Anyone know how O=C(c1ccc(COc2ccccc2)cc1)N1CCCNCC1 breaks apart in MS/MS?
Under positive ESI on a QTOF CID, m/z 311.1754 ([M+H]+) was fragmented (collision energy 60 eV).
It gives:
strong (>30%): 90.0470 118.0421
medium (5-30%): 89.0390
